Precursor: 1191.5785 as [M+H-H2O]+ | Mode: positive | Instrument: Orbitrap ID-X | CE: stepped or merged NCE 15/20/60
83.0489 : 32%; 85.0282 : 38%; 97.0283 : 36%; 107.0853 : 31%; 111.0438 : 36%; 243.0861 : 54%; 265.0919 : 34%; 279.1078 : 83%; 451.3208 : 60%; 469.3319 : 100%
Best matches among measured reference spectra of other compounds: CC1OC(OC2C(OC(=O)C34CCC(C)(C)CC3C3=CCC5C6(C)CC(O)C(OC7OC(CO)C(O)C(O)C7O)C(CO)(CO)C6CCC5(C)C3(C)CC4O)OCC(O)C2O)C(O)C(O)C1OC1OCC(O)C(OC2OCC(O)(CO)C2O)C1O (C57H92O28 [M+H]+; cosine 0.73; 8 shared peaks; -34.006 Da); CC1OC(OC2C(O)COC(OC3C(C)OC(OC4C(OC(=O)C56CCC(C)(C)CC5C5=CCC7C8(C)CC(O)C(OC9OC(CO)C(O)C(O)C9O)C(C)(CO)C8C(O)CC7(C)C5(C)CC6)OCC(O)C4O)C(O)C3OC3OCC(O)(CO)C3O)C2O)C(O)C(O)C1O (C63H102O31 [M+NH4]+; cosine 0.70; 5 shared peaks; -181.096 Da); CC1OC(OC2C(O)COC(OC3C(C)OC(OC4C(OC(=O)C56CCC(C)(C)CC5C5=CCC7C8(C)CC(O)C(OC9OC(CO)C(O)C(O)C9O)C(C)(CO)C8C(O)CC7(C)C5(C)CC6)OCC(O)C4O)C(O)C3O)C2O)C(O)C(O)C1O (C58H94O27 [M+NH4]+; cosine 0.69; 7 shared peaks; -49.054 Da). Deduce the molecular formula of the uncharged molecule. C57H92O27. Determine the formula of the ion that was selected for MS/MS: C57H91O26+. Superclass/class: Lipids and lipid-like molecules > Prenol lipids > Terpene glycosides. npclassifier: Terpenoids / Triterpenoids / Oleanane triterpenoids. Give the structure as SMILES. O(C1OCC(O)C(OC2OCC(O)(CO)C2O)C1O)C1C(C)OC(OC2C(OC(=O)C34CCC(C)(C)CC3C3=CCC5C6(C)CC(O)C(OC7OC(CO)C(O)C(O)C7O)C(C)(CO)C6C(O)CC5(C)C3(C)CC4)OCC(O)C2O)C(O)C1O. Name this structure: Butyroside A.
